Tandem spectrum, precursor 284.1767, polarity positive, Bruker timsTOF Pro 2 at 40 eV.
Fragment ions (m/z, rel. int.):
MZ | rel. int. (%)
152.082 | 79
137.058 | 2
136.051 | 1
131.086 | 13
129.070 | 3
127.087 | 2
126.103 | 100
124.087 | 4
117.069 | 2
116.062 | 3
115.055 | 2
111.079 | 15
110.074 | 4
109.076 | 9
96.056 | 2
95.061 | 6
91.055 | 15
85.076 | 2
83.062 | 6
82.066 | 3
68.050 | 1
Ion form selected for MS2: [M+H]+. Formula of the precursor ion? C17H22N3O+. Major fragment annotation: 152.082 C7H10N3O+; 131.086 C10H11+; 126.103 C6H12N3+; 109.076 C6H9N2+; 91.055 C7H7+. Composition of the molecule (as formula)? C17H21N3O. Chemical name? 2-[(1S,2R)-2-phenylcyclopropyl]-N-(1,3,4-trimethyl-1H-pyrazol-5-yl)acetamide. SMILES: Cc1nn(C)c(NC(=O)CC2CC2c2ccccc2)c1C.
